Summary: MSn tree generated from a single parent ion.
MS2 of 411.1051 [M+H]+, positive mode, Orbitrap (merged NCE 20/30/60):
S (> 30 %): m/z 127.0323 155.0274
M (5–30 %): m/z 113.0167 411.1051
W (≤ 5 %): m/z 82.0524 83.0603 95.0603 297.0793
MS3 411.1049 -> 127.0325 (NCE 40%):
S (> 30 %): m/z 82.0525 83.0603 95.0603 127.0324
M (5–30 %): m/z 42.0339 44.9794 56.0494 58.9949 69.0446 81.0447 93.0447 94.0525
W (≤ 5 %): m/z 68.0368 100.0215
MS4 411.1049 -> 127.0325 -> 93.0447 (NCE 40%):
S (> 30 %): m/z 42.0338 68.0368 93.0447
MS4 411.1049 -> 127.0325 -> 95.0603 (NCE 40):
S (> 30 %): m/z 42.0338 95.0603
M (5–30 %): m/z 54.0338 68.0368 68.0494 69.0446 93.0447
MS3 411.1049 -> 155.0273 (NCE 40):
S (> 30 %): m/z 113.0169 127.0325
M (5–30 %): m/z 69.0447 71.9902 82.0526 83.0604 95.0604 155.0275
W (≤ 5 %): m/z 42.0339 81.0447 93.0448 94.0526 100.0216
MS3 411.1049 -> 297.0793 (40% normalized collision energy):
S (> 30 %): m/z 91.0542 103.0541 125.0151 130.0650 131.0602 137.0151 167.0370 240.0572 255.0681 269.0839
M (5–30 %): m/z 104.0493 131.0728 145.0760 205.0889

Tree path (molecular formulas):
C21H20ClN4OS+ -(C16H13ClN2O)-> C5H7N2S+ -(H2S)-> C5H5N2+
C21H20ClN4OS+ -(C16H13ClN2O)-> C5H7N2S+ -(S)-> C5H7N2+
C21H20ClN4OS+ -(C15H13ClN2)-> C6H7N2OS+
C21H20ClN4OS+ -(C4H6N2S)-> C17H14ClN2O+
1. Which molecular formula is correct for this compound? C21H19ClN4OS
2. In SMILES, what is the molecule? Cn1ccnc1SCC(=O)N1N=C(c2ccccc2)CC1c1ccc(Cl)cc1
3. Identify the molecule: 2-[5-(4-chlorophenyl)-3-phenyl-4,5-dihydro-1H-pyrazol-1-yl]-2-oxoethyl 1-methyl-1H-imidazol-2-yl sulfide
